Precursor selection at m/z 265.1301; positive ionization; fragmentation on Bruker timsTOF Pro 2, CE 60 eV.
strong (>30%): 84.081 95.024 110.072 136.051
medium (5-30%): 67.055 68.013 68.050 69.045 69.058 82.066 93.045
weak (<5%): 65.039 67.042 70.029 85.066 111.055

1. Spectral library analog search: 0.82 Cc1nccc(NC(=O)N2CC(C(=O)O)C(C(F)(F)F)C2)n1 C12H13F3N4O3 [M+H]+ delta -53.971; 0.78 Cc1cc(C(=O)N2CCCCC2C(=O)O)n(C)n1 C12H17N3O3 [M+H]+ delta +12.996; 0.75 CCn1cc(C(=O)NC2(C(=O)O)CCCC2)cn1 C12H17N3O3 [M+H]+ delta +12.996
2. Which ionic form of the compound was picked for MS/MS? [M+H]+
3. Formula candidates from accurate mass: C9H17FN4O4 (-2.1 ppm), C12H16N4O3 (+2.2 ppm), C10H21N2O4P (-4.1 ppm), C10H13FN8 (-7.2 ppm); 12 CHNOPSFCl formulas within 10 ppm
4. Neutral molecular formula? C12H16N4O3
5. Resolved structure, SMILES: Cc1nccc(NC(=O)N2CCC(C)(C(=O)O)C2)n1
